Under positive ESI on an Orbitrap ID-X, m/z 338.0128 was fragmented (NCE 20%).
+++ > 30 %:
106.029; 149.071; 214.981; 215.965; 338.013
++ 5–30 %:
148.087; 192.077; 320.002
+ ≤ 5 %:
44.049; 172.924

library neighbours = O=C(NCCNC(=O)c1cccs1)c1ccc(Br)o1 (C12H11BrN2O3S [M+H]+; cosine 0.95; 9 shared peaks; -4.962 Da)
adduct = [M+H]+
formula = C13H12BrN3O3
fragments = 215.965 C7H7BrNO2+; 214.981 C7H8BrN2O+; 149.071 C8H9N2O+; 148.087 C8H10N3+; 106.029 C6H4NO+
smiles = O=C(NCCNC(=O)c1ccc(Br)o1)c1cccnc1
